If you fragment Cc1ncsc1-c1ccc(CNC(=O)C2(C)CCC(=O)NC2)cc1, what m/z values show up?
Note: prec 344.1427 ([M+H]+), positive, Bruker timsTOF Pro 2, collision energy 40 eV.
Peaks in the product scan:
119.049 : 89 "C8H7O+"
162.092 : 82 "C10H12NO+"
188.054 : 999 "C11H10NS+"
231.149 : 152
CCS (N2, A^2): 178.2
